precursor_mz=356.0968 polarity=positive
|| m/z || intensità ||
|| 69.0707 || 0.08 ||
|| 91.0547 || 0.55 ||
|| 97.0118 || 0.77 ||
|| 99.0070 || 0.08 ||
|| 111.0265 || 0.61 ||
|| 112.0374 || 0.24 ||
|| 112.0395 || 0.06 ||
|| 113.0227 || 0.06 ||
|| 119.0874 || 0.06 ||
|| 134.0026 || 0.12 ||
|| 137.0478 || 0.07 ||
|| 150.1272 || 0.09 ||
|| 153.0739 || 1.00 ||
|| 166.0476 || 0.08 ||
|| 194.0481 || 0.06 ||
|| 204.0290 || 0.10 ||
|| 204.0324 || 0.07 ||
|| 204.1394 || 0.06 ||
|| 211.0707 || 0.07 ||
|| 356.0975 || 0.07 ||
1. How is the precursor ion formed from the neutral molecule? [M+Na]+
2. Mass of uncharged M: 333.1069
3. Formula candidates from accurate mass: C9H18F3N5O3S (-2.0 ppm), C14H23NO4S2 (+2.2 ppm), C15H22ClFNO2P (+4.5 ppm), C10H21ClFN3O6 (-8.1 ppm); 67 CHNOPSFCl formulas within 10 ppm
4. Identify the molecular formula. C14H23NO4S2
5. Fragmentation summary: 194.0481 C6H12NO4S+; 153.0739 C9H13S+; 134.0026 C5H5NNaS+; 97.0118 C5H5S+; 69.0707 C5H9+
6. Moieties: amide, sulfone, methoxy, thiophene
7. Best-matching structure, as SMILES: O(C)CCS(=O)(=O)CC(=O)NC(c1cccs1)C(C)(C)C
8. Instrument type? Bruker timsTOF Pro 2
9. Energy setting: 40 eV
10. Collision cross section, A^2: 176.2
